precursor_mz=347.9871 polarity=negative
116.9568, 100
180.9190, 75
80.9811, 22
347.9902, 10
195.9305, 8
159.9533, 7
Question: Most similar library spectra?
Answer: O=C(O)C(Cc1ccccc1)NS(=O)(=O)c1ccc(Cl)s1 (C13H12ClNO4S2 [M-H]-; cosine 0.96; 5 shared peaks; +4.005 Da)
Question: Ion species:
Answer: [M-H]-
Question: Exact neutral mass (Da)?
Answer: 348.9958
Question: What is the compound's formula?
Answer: C11H12ClN3O4S2
Question: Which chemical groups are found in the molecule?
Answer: carboxylic acid; sulfonamide; thiophene; pyrazole; aryl chloride
Question: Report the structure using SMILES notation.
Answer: Cc1c(C(NS(=O)(=O)c2ccc(Cl)s2)C(=O)O)cnn1C
Question: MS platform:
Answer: Bruker timsTOF Pro 2
Question: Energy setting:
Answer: stepped 20/40/60 eV
Question: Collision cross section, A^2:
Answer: 168.9
